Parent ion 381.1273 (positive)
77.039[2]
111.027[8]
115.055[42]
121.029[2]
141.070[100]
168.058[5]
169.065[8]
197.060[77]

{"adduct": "[M+H]+", "neutral_mass": "380.1195", "formula": "C21H20N2O3S", "smiles": "O=C(CNC(=O)c1ccc(Oc2ccccc2)cc1)NCCc1cccs1", "instrument": "Bruker timsTOF Pro 2", "collision_energy": "60 eV", "ccs": "199.7"}
